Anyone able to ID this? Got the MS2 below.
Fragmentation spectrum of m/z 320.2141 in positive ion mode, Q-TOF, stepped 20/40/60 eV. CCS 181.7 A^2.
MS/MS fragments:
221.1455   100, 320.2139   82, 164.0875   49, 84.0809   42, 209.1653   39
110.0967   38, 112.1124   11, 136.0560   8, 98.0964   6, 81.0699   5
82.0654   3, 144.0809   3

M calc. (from [M+H]+): 320.2141 - 1.0073 = 319.2068 Da
We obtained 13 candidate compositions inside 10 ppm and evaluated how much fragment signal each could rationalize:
C18H26FN3O +2.6 ppm, 100%
C11H23F2N9 +7.4 ppm, 68%
C13H29N5O2S +8.2 ppm, 50%
Fragment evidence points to C18H26FN3O; deviation +2.6 ppm, 7 rings plus double bonds.
Annotated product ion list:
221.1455 C13H18FN2+, loss of C5H9NO
209.1653 C12H21N2O+, loss of C6H6FN
164.0875 C10H11FN+, loss of C8H16N2O
110.0967 C7H12N+, loss of C11H15FN2O
84.0809 C5H10N+, loss of C13H17FN2O; tetrahydropyridinium (piperidine type)
Possible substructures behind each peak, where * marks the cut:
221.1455 *C(C)N1CCC(Nc2ccccc2F)CC1
209.1653 *C1CCN(C(C)C(=O)N2CCCC2)CC1
110.0967 *C1CCN(C(*)C)CC1
84.0809 *C1CCN(*)CC1
With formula C18H26FN3O, the structure that explains the spectrum is CC(C(=O)N1CCCC1)N1CCC(Nc2ccccc2F)CC1.
